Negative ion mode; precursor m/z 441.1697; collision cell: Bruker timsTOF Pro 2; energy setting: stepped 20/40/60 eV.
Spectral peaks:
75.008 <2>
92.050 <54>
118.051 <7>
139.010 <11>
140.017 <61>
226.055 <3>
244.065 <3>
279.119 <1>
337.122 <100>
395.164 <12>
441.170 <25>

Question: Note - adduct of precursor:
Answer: [M+HCOO]-
Question: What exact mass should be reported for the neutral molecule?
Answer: 396.1719
Question: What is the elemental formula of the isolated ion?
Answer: C20H29N2O7S-
Question: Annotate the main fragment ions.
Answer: 395.164 C19H27N2O5S-; 337.122 C16H21N2O4S-; 244.065 C10H14NO4S-; 140.017 C6H6NOS-; 139.010 C6H5NOS-; 118.051 C4H8NO3-; 92.050 C6H6N-
Question: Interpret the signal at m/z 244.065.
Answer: C10H14NO4S-
Question: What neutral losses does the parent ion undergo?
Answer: CH2O2 (formic acid from the adduct) to 395.164
Question: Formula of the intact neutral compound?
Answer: C19H28N2O5S
Question: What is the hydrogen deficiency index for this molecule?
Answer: 7
Question: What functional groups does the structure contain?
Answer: amide, alcohol, benzene ring, morpholine
Question: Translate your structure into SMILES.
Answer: CC(C)(O)C(O)C(=O)N1CCOC2(CCS(=O)(=Nc3ccccc3)CC2)C1
